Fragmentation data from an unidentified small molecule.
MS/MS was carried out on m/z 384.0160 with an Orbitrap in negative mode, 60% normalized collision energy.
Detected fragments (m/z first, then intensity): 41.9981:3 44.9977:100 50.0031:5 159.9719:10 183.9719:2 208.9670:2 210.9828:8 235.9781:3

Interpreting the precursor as [M+HCOO]- gives M = 384.0160 - 44.9982, i.e. 339.0178 Da.
formula_candidates=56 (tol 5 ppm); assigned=C14H11Cl2N3O3; error=+0.1 ppm; rdbe=10
Major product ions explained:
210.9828 C9H5Cl2N2-, loss of C6H7NO5
50.0031 C3N-, loss of C12H12Cl2N2O5
44.9977 CHO2-, loss of C14H11Cl2N3O3
41.9981 CNO-, loss of C14H12Cl2N2O4; cyanate
Which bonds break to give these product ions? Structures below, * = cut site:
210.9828 *c1cn(-c2ccc(Cl)c(Cl)c2)cn1
Everything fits O=C1CC(NC(=O)c2cn(-c3ccc(Cl)c(Cl)c3)cn2)CO1, a C14H11Cl2N3O3 molecule.
